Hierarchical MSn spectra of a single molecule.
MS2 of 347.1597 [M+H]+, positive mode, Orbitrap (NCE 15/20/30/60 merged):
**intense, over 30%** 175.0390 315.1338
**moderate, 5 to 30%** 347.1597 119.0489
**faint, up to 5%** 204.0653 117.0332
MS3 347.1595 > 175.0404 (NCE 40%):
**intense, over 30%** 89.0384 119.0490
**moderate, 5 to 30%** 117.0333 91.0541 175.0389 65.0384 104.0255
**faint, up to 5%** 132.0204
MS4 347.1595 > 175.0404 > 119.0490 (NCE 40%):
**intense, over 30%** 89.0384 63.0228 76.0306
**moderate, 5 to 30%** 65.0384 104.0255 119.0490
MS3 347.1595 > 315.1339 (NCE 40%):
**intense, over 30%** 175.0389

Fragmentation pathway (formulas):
C18H23N2O5+ -(C5H18NO5)-> C13H5N+
C18H23N2O5+ -(CH4O)-> C17H19N2O4+
formula: C18H22N2O5
smiles: COC(=O)N1CCC(CNC(=O)c2cc3cccc(OC)c3o2)CC1
